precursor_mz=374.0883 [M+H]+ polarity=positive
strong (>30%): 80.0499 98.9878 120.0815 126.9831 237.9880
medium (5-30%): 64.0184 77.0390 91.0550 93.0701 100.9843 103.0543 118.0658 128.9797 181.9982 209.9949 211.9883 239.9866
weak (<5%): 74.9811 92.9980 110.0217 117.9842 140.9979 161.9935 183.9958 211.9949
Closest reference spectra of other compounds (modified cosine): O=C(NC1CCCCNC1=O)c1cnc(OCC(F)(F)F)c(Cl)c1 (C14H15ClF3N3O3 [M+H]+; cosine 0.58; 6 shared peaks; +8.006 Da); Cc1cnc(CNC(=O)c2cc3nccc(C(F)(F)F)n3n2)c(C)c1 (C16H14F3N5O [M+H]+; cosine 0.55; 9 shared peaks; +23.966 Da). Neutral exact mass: 373.0805. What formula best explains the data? C16H15ClF3N3O2. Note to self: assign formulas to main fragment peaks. 237.9880 C8H4ClF3NO2+, 103.0543 C8H7+, 80.0499 C5H6N+. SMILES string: O=C(c1cnc(OCC(F)(F)F)c(Cl)c1)N1CCCC1c1ccc[nH]1. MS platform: Bruker timsTOF Pro 2. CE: 60 eV. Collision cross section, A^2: 188.6.
